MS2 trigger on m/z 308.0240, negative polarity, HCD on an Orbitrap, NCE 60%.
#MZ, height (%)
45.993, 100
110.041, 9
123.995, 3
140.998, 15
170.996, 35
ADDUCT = [M-H]-
FORMULA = C13H9ClFN3O3
NAME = DTHIB
SMILES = O=C(Nc1ccc(F)cc1)Nc1ccc(Cl)c([N+](=O)[O-])c1
